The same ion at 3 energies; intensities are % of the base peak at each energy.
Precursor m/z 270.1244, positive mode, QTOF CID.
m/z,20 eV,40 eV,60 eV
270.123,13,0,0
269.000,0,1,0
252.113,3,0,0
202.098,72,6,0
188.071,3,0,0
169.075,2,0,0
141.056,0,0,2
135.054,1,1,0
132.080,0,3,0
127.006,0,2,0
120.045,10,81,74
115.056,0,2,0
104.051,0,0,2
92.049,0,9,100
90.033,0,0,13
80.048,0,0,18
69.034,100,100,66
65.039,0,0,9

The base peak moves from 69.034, C4H5O+, at the lowest energy to 92.049, C6H6N+, at the highest.
Which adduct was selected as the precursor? [M+H]+
What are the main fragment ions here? 202.098 C11H12N3O+; 120.045 C7H6NO+; 92.049 C6H6N+; 90.033 C6H4N+; 69.034 C4H5O+
Best-fit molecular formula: C15H15N3O2
2D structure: O=C(Nc1ccccc1-c1nc(C2CC2)no1)C1CC1
